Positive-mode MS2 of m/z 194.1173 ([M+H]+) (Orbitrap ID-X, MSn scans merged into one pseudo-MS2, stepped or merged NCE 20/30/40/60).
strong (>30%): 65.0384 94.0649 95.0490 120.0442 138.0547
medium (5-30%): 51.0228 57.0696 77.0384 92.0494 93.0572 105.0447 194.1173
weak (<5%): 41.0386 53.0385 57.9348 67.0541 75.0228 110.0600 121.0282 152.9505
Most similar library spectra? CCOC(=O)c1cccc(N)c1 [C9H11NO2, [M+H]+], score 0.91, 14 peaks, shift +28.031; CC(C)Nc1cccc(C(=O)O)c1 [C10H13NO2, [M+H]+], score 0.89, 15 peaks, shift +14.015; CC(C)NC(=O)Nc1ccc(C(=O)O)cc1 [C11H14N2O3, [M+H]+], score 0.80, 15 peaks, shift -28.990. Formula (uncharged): C11H15NO2. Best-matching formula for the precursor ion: C11H16NO2+. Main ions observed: 138.0547 C7H8NO2+; 120.0442 C7H6NO+; 95.0490 C6H7O+; 94.0649 C6H8N+; 92.0494 C6H6N+. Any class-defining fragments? 77.0384 = phenyl, 57.0696 = butyl cation. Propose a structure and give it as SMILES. CCCCOC(=O)c1ccc(N)cc1. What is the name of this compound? Butyl 4-aminobenzoate.
